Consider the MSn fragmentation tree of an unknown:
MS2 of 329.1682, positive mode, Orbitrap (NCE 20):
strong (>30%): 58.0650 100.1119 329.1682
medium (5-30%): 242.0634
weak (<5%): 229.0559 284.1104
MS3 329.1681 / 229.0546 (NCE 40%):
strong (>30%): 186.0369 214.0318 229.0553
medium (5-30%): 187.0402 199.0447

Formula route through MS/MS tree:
C19H25N2OS+, minus C6H14N gives C13H11NOS+
Q: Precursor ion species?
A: [M+H]+
Q: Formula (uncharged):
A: C19H24N2OS
Q: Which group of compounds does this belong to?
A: Phenothiazines
Q: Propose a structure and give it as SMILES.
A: COc1ccc2c(c1)N(CC(C)CN(C)C)c1ccccc1S2
Q: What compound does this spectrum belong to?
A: Levomepromazine
